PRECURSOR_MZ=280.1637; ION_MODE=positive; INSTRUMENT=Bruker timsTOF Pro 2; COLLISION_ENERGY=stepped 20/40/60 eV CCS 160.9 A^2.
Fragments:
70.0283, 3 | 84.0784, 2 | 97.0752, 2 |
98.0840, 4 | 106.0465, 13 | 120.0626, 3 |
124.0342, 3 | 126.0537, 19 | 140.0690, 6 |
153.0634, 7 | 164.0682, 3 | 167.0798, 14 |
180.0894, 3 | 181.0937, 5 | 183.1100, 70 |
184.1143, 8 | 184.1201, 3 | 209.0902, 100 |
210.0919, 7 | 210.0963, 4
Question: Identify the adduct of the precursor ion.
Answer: [M+H]+
Question: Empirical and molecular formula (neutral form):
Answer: C12H20F3N3O
Question: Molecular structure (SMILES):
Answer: CC1CC1NC(=O)N1CCN(CC(F)(F)F)C(C)C1
Question: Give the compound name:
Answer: 3-methyl-N-(2-methylcyclopropyl)-4-(2,2,2-trifluoroethyl)piperazine-1-carboxamide
